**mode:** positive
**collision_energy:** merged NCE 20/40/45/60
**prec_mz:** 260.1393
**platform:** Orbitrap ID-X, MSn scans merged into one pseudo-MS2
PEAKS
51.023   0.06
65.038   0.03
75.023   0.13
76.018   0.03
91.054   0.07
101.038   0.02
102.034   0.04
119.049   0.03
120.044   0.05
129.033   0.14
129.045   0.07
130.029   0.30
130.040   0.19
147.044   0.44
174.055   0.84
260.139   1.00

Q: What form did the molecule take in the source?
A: [M+H]+
Q: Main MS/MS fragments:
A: 174.055 C10H8NO2+, 130.029 C8H4NO+, 129.033 C9H5O+
Q: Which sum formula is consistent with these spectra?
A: C14H17N3O2
Q: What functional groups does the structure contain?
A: imide, secondary amine, tertiary amine, benzene ring, piperazine
Q: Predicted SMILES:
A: O=C1c2ccccc2C(=O)N1CCN1CCNCC1
